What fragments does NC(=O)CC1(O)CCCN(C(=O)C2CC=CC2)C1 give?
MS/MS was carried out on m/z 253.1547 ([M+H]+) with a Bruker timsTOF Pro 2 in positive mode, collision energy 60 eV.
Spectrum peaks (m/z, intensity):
moz=65.0390; y=23; id=C5H5+ | moz=67.0551; y=91; id=C5H7+ | moz=77.0392; y=71; id=C6H5+ | moz=79.0546; y=60; id=C6H7+ | moz=80.0499; y=142; id=C5H6N+ | moz=81.0578; y=106; id=C5H7N+ | moz=82.0664; y=37; id=C5H8N+ | moz=94.0668; y=39; id=C6H8N+ | moz=96.0813; y=999; id=C6H10N+ | moz=124.0763; y=58; id=C7H10NO+
CCS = 154.6
